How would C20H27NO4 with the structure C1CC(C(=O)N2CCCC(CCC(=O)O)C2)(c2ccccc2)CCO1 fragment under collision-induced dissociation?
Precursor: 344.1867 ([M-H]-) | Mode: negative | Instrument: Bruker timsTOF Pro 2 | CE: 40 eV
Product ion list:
Intense, > 30 %:
156.103; 161.097; 344.187
Moderate, 5–30 %:
108.044; 110.097; 170.058; 214.125; 300.196
CCS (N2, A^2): 190.3
